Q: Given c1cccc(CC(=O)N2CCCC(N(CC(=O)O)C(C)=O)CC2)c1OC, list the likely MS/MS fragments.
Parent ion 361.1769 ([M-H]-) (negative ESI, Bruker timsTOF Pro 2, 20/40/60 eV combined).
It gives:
72.045	24 [C3H6NO-];
106.042	147 [C7H6O-];
121.066	27 [C8H9O-];
133.030	66 [C8H5O2-];
171.114	355 [C8H15N2O2-];
213.124	46 [C10H17N2O3-];
302.162	56 [C17H22N2O3-];
317.186	141 [C18H25N2O3-];
319.166	649 [C17H23N2O4-];
361.176	1000 [C19H25N2O5-]
CCS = 191.2
